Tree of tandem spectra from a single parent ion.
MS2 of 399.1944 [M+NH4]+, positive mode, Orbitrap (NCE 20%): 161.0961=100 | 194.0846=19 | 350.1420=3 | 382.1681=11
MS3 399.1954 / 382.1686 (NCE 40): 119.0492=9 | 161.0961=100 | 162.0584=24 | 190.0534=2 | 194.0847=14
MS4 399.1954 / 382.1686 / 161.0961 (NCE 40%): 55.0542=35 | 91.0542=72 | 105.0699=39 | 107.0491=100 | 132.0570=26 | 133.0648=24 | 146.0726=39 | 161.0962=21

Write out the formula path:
C19H31N2O5S+, minus H3N gives C19H28NO5S+, minus C8H15NO4S gives C11H13O+
Proposed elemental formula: C19H27NO5S. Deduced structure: COCCN(C(=O)C1CC(C)(C)Oc2ccccc21)C1CCS(=O)(=O)C1. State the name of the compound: N-(1,1-dioxo-1lambda6-thiolan-3-yl)-N-(2-methoxyethyl)-2,2-dimethyl-3,4-dihydro-2H-1-benzopyran-4-carboxamide.
